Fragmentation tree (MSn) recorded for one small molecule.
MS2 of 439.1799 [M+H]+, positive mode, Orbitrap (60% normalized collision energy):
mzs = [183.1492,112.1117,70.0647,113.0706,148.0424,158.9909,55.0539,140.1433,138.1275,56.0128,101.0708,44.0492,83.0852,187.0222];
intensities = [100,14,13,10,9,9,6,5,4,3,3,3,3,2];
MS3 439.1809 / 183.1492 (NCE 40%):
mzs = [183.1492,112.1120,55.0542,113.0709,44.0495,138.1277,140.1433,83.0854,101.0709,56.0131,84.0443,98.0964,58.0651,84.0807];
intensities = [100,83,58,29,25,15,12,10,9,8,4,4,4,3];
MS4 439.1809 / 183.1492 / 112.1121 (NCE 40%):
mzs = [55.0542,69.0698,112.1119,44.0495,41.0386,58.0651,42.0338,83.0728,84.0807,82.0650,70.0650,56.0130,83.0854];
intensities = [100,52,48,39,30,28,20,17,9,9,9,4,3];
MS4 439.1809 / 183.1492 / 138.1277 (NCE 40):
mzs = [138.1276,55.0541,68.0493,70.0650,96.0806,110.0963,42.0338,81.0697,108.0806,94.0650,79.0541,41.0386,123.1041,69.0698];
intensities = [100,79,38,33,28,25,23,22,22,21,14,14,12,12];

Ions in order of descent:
C20H28FN4O4S+, minus C10H9FN2O3S gives C10H19N2O+, minus C3H5NO gives C7H14N+
C20H28FN4O4S+, minus C10H9FN2O3S gives C10H19N2O+, minus CH3NO gives C9H16N+
1. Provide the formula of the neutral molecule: C20H27FN4O4S
2. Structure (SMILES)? CC1CCCN(CCCNC(=O)c2nc(CCS(=O)(=O)c3ccc(F)cc3)no2)C1
3. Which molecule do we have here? 3-[2-(4-FLUOROBENZENESULFONYL)ETHYL]-N-[3-(3-METHYLPIPERIDIN-1-YL)PROPYL]-1,2,4-OXADIAZOLE-5-CARBOXAMIDE
